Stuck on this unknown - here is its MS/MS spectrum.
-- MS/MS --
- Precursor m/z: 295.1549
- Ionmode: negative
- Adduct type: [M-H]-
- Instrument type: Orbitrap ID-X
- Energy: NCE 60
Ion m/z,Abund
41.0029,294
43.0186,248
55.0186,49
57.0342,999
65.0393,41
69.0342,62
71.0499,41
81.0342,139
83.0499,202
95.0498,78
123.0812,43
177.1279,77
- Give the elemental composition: C16H24O5
- Substructure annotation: carboxylic acid; ketone; alcohol
- Translate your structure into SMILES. CC(=O)CCCC=CC1CC(O)CC1C(O)C=CC(=O)O
